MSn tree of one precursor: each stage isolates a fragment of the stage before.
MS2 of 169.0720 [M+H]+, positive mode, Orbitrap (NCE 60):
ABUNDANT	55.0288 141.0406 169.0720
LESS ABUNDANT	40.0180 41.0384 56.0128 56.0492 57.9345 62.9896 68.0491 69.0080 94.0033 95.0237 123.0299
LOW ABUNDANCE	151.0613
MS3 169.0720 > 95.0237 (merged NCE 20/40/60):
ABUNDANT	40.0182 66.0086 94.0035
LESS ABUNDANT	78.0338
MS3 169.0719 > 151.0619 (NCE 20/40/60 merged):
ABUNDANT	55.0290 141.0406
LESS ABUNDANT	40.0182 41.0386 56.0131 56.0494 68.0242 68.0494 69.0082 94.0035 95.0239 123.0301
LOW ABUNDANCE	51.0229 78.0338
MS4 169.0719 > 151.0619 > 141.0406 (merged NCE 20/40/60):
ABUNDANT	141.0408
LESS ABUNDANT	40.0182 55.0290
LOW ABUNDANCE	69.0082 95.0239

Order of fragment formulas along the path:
C6H9N4O2+ -(C2H6N2O)-> C4H3N2O+
C6H9N4O2+ -(H2O)-> C6H7N4O+
FORMULA	C6H8N4O2
SMILES	O=C(O)C1=NC2=NCCCN2N1
